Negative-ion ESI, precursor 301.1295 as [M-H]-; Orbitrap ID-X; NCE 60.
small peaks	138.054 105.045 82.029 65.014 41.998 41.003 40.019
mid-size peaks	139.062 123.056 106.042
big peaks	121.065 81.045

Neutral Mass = 302.1379
Precursor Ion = C15H17N4O3-
Fragments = 139.062 C5H7N4O-, 121.065 C8H9O-, 81.045 C4H5N2-, 41.998 CNO-, 40.019 C2H2N-
Diagnostic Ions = 41.998 = cyanate
Formula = C15H18N4O3
Rdbe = 9
Groups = amide, benzene ring, pyrazole
Smiles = CCc1ccc(OCC(=O)NNC(=O)c2cc(C)[nH]n2)cc1
